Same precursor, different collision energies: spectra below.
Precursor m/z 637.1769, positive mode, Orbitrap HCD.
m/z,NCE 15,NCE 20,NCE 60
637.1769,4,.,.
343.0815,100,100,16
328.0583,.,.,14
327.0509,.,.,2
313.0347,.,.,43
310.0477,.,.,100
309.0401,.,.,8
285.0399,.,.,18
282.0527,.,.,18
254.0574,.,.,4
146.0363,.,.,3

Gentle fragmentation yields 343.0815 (C18H15O7+) as the main ion, while stronger fragmentation makes 310.0477 (C17H10O6+) the main ion.
Q: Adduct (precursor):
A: [M+H]+
Q: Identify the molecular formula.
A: C29H32O16
Q: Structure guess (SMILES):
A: COc1c(OC2OC(COC3OCC(O)(CO)C3O)C(O)C(O)C2O)cc2occ(-c3ccc4c(c3)OCO4)c(=O)c2c1OC
